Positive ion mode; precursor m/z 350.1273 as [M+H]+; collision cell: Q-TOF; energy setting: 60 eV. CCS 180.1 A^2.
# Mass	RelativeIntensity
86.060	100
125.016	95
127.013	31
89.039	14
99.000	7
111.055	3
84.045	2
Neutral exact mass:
349.1193
Formula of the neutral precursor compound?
C17H20ClN3O3
Major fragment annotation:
125.016 C7H6Cl+, 89.039 C7H5+, 86.060 C4H8NO+
Which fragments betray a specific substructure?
125.016 = chlorobenzyl
Detected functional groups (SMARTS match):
amide; benzene ring; morpholine; aryl chloride
Proper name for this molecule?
2-(3-chlorophenyl)-1-{3-[5-(propan-2-yl)-1,2,4-oxadiazol-3-yl]morpholin-4-yl}ethan-1-one
Report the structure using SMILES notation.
CC(C)c1nc(C2COCCN2C(=O)Cc2cccc(Cl)c2)no1
